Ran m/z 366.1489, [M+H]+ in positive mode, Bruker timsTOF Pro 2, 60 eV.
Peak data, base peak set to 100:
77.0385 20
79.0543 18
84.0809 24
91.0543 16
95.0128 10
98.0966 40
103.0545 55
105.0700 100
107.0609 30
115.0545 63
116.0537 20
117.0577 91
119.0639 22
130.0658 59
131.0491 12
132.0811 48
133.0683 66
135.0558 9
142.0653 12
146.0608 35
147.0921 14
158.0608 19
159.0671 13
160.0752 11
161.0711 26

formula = C17H23N3O4S
smiles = CC1CCCN(S(=O)(=O)Nc2ccc(C3CC(=O)NC(=O)C3)cc2)C1
